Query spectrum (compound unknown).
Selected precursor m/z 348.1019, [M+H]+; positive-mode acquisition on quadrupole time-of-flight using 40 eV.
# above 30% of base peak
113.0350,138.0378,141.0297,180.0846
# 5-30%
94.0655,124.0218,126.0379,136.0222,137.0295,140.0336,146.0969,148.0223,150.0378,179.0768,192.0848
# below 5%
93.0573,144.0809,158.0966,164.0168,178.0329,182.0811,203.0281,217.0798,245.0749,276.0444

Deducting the [M+H]+ adduct from the precursor gives 348.1019 - 1.0073 = 347.0946 Da.
Formula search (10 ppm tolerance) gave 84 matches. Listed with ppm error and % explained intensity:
C13H18FN3O5S -1.4 ppm, 90%
C9H14F5N7S -1.5 ppm, 82%
C16H17N3O4S +1.9 ppm, 92%
C11H18ClN7O2S +4.3 ppm, 92%
Parsimony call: C16H17N3O4S (+1.9 ppm, RDBE 10) beats C11H18ClN7O2S, which covers the fragments equally but needs more heteroatom kinds.
Assign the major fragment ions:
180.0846 C10H14NS+, loss of C6H4N2O4
141.0297 C5H5N2O3+, loss of C11H13NOS
138.0378 C7H8NS+, loss of C9H10N2O4
113.0350 C4H5N2O2+, loss of C12H13NO2S
94.0655 C6H8N+, loss of C10H10N2O4S
Fragment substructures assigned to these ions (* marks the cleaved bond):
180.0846 *N1CCC(C)Sc2ccccc21
141.0297 *CN1C(=O)C(=O)N(C)C1=O
Annotation: CC1CCN(C(=O)CN2C(=O)C(=O)N(C)C2=O)c2ccccc2S1, C16H17N3O4S
Chiral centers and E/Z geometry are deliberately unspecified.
